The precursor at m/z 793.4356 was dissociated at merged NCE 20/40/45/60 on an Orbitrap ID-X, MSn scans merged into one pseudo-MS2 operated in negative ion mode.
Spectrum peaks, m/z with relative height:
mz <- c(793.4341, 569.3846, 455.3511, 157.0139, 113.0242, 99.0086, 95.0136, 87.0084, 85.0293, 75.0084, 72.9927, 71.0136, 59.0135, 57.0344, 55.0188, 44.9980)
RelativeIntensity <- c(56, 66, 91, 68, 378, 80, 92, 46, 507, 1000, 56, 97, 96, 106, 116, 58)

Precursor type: [M-H]-. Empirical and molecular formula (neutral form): C42H66O14. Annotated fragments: 113.0242 C5H5O3-, 95.0136 C5H3O2-, 85.0293 C4H5O2-, 75.0084 C2H3O3-, 71.0136 C3H3O2-, 59.0135 C2H3O2-, 57.0344 C3H5O-, 55.0188 C3H3O-. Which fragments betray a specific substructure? 113.0242 = hexuronic-acid or hexose ring fragment, 59.0135 = acetate or sugar cross-ring ion. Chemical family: Terpene glycosides. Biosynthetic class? Terpenoids; Triterpenoids; Oleanane triterpenoids. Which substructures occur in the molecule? carboxylic acid, ester, alcohol, glycoside. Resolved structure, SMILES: CC1(C)CCC2(C(=O)OC3OC(CO)C(O)C(O)C3O)CCC3(C)C(=CCC4C5(C)CCC(OC6OC(C(=O)O)C(O)C(O)C6O)C(C)(C)C5CCC43C)C2C1. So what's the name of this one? Wedelin. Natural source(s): Panax japonicus, Chenopodium quinoa and 4 more.
